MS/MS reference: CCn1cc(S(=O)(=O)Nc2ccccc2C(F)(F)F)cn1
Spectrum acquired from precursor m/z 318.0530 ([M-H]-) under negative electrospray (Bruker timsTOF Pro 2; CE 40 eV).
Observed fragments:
67.0305=0.04 "C3H3N2-" | 88.0004=0.03 | 90.0351=0.28 "C6H4N-" | 95.0617=0.23 "C5H7N2-" | 138.0221=0.05 | 145.0276=0.05 "C7H4F3-" | 156.0333=0.03 | 157.0208=0.03 | 158.0247=0.26 | 159.0300=1.00 | 178.0349=0.13 | 193.0082=0.07 | 198.0413=0.25 | 209.0333=0.05 | 225.0507=0.04 | 260.9954=0.21 | 263.0112=0.02 | 290.0215=0.20 "C10H7F3N3O2S-" | 302.0207=0.08 "C11H7F3N3O2S-" | 318.0527=0.47 "C12H11F3N3O2S-"
